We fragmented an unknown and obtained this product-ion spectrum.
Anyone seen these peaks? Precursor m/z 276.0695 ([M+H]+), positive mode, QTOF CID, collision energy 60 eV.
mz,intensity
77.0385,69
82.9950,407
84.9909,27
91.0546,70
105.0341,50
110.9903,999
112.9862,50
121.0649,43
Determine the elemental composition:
C14H13NO3S
In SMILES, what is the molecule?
COC(=O)C(NC(=O)c1ccsc1)c1ccccc1
